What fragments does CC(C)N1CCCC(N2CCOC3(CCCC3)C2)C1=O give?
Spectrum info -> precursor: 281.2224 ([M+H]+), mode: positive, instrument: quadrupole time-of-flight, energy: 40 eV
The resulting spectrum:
    [70.0652,0.22] C4H8N+
    [110.0971,0.11] C7H12N+
    [112.0760,0.12] C6H10NO+
    [112.1124,1.00] C7H14N+
    [114.0919,0.19] C6H12NO+
    [153.1392,0.55] C9H17N2+
    [183.1497,0.18] C10H19N2O+
    [194.1544,0.31] C12H20NO+
Collision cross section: 167.9
